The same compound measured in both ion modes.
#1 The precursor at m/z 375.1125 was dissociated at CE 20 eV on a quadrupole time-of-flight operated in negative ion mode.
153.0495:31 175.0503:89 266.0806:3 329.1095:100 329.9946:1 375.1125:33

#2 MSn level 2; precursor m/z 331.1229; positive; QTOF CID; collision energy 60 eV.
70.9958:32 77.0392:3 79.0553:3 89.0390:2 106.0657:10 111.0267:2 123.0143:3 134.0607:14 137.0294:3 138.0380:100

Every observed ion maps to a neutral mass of 330.1143 from 375.1125 as [M+HCOO]-; 330.1156 from 331.1229 as [M+H]+.
{"formula": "C16H18N4O2S", "fragments": "from the [M+HCOO]- precursor, 329.1095 C16H17N4O2S-; 153.0495 C7H9N2S-", "smiles": "NC(=O)c1cccc(CNC(=O)NCc2csc(C3CC3)n2)c1"}
